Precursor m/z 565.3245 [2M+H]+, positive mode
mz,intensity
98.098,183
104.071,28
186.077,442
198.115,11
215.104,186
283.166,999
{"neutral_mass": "282.1580", "formula": "C14H22N2O4", "precursor_ion": "C28H45N4O8+", "smiles": "CCN(CC(=O)O)C(=O)C1CC(=O)N(C2CCCC2)C1", "instrument": "Bruker timsTOF Pro 2", "collision_energy": "40 eV", "ccs": "228.1"}
